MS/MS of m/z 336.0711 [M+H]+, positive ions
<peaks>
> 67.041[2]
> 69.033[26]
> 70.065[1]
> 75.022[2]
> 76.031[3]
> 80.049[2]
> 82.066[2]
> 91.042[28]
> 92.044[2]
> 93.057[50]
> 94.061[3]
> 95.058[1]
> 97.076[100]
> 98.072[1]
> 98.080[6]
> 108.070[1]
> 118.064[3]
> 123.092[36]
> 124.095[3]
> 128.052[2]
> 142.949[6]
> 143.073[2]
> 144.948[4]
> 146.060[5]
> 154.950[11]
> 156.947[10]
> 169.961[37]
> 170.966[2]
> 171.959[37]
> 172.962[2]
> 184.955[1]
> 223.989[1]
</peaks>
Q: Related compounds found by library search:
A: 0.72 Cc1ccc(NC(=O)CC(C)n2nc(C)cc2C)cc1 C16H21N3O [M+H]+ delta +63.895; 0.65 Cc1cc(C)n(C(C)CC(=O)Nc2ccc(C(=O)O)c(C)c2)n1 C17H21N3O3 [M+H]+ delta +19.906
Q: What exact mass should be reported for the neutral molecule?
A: 335.0633
Q: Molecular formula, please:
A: C15H18BrN3O
Q: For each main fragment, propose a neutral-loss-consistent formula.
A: 169.961 C6H5BrN+, 123.092 C7H11N2+, 97.076 C5H9N2+, 93.057 C6H7N+, 91.042 C6H5N+
Q: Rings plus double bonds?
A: 8
Q: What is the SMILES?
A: Cc1cc(C)n(C(C)CC(=O)Nc2ccc(Br)cc2)n1
Q: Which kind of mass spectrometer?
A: Bruker timsTOF Pro 2
Q: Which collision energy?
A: 60 eV
Q: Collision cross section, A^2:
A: 174.7
